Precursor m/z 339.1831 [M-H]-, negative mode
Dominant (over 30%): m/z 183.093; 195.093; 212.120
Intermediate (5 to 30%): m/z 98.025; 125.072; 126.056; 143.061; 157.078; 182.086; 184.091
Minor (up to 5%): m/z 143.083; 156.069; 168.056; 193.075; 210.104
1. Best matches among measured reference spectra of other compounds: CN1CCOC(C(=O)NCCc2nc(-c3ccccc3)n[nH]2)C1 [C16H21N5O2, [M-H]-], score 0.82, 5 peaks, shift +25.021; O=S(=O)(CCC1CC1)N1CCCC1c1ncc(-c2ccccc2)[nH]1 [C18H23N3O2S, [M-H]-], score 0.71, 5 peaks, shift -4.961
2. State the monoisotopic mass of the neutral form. 340.1899
3. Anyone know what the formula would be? C19H24N4O2
4. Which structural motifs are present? amide, benzene ring, pyrrolidine, imidazole
5. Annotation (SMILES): CCNC(=O)CCC(=O)N1CCCC1c1nc(-c2ccccc2)c[nH]1
6. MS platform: Bruker timsTOF Pro 2
7. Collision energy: 40 eV
8. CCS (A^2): 184.3
